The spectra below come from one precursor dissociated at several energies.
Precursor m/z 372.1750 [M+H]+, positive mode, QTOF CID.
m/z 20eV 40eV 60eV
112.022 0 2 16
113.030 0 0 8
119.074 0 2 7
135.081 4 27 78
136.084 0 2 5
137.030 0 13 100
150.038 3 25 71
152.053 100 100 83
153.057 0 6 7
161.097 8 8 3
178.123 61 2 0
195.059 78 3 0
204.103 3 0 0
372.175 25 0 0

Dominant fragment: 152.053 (C8H10NS+) at low energy, 137.030 (C7H7NS+) at high energy.
1. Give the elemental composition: C20H25N3O2S
2. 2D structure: COc1ccc2c(c1)CCCN(C(=O)NC(c1nc(C)cs1)C1CC1)C2
